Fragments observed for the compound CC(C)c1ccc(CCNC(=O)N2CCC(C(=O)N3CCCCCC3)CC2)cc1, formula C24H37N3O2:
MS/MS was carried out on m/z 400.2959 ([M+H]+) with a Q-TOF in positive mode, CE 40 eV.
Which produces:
-----
100.1127,27 [C6H14N+]
112.0761,16 [C6H10NO+]
126.0923,44 [C7H12NO+]
194.1545,100 [C12H20NO+]
211.1811,10 [C12H23N2O+]
237.1603,90 [C13H21N2O2+]
-----
CCS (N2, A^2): 199.0
